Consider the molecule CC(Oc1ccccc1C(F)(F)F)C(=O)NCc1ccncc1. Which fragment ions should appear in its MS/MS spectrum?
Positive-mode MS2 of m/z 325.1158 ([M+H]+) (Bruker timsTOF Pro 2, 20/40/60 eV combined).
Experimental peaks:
# abundant (above 30% of base peak)
107.062 325.117
# less abundant (5-30%)
80.050 106.066 164.095
# low abundance (below 5%)
134.061 163.087
CCS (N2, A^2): 175.2
